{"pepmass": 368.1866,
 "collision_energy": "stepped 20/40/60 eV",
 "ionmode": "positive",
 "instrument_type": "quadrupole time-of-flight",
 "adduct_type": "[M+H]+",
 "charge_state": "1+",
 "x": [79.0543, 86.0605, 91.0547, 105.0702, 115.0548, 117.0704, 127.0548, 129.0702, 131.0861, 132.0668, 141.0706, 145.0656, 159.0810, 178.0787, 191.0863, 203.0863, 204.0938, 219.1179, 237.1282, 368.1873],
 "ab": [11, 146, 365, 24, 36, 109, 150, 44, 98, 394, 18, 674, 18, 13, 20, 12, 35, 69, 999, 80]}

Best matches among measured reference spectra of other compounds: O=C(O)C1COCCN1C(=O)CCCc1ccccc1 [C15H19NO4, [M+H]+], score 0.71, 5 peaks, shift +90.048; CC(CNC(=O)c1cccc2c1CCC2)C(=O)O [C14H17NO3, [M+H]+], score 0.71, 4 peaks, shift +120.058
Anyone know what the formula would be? C22H25NO4
Precursor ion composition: C22H26NO4+
SMILES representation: O=C(O)C1COCCN1C(=O)CC(Cc1ccccc1)Cc1ccccc1
